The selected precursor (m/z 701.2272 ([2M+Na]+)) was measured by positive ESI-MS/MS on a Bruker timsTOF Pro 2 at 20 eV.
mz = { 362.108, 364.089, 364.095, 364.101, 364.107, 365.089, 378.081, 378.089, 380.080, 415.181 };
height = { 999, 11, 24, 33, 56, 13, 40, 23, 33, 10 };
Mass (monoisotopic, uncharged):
339.1188
Formula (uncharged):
C14H21N5OS2
